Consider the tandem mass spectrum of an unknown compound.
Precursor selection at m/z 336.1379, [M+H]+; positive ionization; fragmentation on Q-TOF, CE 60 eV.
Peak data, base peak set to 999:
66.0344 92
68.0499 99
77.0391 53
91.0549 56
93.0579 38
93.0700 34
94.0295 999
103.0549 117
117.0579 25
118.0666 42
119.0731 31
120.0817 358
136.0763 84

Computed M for [M+H]+: 336.1379 - 1.0073 = 335.1306
56 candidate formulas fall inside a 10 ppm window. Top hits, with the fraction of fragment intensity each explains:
C14H15F2N7O 0.0 ppm, 100%
C16H18F5NO -0.7 ppm, 100%
C16H21N3O3S +0.8 ppm, 100%
C24H17NO -1.2 ppm, 100%
C9H21N9OS2 -1.3 ppm, 100%
Explained-intensity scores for C16H21N3O3S and C24H17NO are indistinguishable; the molecular formula is C16H21N3O3S (+0.8 ppm, RDBE 8).
The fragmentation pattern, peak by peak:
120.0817 C8H10N+, loss of C8H12N2O3S
103.0549 C8H7+, loss of C8H15N3O3S
94.0295 C5H4NO+, loss of C11H18N2O2S
68.0499 C4H6N+, loss of C12H16N2O3S
66.0344 C4H4N+, loss of C12H18N2O3S
We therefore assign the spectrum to CCc1ccc(NC(=O)c2cccn2C(C)C)cc1S(N)(=O)=O, a compound of formula C16H21N3O3S.
